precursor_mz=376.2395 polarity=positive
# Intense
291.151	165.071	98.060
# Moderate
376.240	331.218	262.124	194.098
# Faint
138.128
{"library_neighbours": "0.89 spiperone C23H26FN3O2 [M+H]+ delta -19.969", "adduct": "[M+H]+", "neutral_mass": "375.2322", "formula": "C21H30FN3O2", "fragments": "331.218 C20H28FN2O+; 291.151 C16H20FN2O2+; 262.124 C15H17FNO2+; 194.098 C11H13FNO+; 165.071 C10H10FO+; 138.128 C9H16N+; 98.060 C5H8NO+", "rdbe": "8", "class": "Organooxygen compounds / Carbonyl compounds", "smiles": "C1CCN(C2(C(N)=O)CCN(CCCC(=O)c3ccc(F)cc3)CC2)CC1", "name": "Pipamperone", "instrument": "Orbitrap ID-X", "collision_energy": "NCE 30"}
